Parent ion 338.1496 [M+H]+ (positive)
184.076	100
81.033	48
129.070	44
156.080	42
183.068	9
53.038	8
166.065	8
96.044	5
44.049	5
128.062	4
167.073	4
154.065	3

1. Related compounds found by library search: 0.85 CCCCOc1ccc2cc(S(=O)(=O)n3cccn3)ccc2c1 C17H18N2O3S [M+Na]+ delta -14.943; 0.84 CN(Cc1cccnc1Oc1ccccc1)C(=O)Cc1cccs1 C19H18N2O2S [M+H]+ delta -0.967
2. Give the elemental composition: C19H19N3O3
3. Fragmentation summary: 184.076 C12H10NO+, 183.068 C12H9NO+, 166.065 C12H8N+, 156.080 C11H10N+, 96.044 C5H6NO+, 81.033 C5H5O+, 53.038 C4H5+, 44.049 C2H6N+
4. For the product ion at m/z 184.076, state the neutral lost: C7H10N2O2
5. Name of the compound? 3-[(FURAN-2-YL)METHYL]-1-METHYL-1-[(2-PHENOXYPYRIDIN-3-YL)METHYL]UREA
6. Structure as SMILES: CN(Cc1cccnc1Oc1ccccc1)C(=O)NCc1ccco1
7. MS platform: Orbitrap ID-X
8. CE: 60% (normalized)
